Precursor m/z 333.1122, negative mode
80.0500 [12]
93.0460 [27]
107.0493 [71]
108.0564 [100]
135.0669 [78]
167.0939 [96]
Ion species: [M-H]-
Q: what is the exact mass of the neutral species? 334.1197
Formulas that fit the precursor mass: C12H24ClFO7 (+0.1 ppm), C16H19ClN4O2 (-0.5 ppm), C14H24ClN2O3P (-5.5 ppm); 74 CHNOPSFCl formulas within 10 ppm
Q: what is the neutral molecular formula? C16H19ClN4O2
What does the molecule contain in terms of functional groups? amide, methoxy, benzene ring, pyrrolidine, aryl chloride
SMILES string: COC1CN(C(=O)Cc2ccc(C)cc2Cl)CC1c1c[nH]nn1
What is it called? 2-(2-chloro-4-methylphenyl)-1-[(3S,4S)-3-methoxy-4-(1H-1,2,3-triazol-4-yl)pyrrolidin-1-yl]ethan-1-one
Instrument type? Bruker timsTOF Pro 2
CE: 60 eV
Collision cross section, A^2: 187.7
